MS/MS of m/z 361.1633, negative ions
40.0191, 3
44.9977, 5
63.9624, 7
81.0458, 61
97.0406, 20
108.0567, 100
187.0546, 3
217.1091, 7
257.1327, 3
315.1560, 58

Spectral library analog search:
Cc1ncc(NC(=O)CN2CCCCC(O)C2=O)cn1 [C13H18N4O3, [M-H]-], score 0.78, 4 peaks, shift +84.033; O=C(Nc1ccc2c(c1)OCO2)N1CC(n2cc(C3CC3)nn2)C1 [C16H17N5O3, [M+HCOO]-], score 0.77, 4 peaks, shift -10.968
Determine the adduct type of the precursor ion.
[M+HCOO]-
Which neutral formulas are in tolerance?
C15H20N6O2 (+1.0 ppm), C11H25FN2O7 (+1.6 ppm), C10H23F3N6S (-1.9 ppm), C20H25FS (-3.2 ppm), C14H25ClN4O2 (-4.8 ppm); 14 CHNOPSFCl formulas within 5 ppm
Formula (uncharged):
C15H20N6O2
Exercise: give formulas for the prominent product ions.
315.1560 C15H19N6O2-, 217.1091 C11H13N4O-, 108.0567 C5H6N3-, 97.0406 C4H5N2O-, 81.0458 C4H5N2-
Losses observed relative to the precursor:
CH2O2 (formic acid from the adduct) to 315.1560
Please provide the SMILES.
Cc1ncc(NC(=O)NC2CCCC2Oc2cnn(C)c2)cn1
MS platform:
Orbitrap ID-X, MSn scans merged into one pseudo-MS2
CE:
NCE 15/20/40/60 merged
